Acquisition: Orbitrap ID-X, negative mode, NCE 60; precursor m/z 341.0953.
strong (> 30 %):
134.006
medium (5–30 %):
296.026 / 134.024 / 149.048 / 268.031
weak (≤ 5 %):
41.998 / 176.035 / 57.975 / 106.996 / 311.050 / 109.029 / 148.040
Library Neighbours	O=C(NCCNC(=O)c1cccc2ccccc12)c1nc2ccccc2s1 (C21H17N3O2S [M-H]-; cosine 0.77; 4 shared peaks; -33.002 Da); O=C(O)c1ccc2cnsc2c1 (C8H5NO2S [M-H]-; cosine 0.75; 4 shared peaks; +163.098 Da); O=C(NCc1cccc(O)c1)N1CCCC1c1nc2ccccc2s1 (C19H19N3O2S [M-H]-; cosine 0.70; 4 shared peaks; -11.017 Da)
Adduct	[M-H]-
Neutral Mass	342.1038
Formula	C18H18N2O3S
Precursor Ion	C18H17N2O3S-
Fragments	134.006 C7H4NS-; 41.998 CNO-
Smiles	COc1ccc(C(C)NC(=O)c2ccc3ncsc3c2)cc1OC
Name	N-[1-(3,4-dimethoxyphenyl)ethyl]-1,3-benzothiazole-6-carboxamide
